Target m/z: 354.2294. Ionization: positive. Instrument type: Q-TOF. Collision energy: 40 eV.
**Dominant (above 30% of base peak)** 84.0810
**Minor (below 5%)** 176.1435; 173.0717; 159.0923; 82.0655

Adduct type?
[M+H]+
Which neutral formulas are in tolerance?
C20H27N5O (+1.6 ppm), C15H33FN3O3P (-6.3 ppm), C14H32ClN5O3 (+7.8 ppm), C13H32N5O4P (+8.3 ppm); 23 CHNOPSFCl formulas within 10 ppm
Formula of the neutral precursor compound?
C20H27N5O
Which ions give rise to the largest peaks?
84.0810 C5H10N+
Which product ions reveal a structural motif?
84.0810 = tetrahydropyridinium (piperidine type)
Identify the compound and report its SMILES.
CC(C)(C)C1CN(C(=O)c2cn(C3CCCNC3)nn2)c2ccccc21
